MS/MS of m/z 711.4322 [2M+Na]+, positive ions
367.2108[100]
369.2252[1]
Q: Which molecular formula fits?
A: C19H28N4O2
Q: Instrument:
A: Bruker timsTOF Pro 2
Q: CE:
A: 40 eV
Q: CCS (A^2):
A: 269.0
